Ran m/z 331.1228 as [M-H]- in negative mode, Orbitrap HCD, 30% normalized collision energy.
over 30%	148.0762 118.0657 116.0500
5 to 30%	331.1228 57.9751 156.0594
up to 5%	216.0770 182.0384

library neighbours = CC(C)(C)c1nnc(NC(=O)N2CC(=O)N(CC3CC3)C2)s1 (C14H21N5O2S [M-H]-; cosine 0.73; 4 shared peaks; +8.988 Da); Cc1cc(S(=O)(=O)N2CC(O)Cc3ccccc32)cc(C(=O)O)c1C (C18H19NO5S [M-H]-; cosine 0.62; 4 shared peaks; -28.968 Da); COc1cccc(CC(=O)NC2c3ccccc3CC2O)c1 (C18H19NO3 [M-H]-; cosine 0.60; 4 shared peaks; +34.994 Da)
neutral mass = 332.1307
candidate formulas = C13H24ClF3N2S (0.0 ppm), C11H21ClN8S (+0.7 ppm), C13H18F2N4O4 (+1.4 ppm), C16H20N4O2S (-1.9 ppm); 31 CHNOPSFCl formulas within 5 ppm
formula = C16H20N4O2S
smiles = CCCCc1nnc(NC(=O)N2CC(CO)c3ccccc32)s1
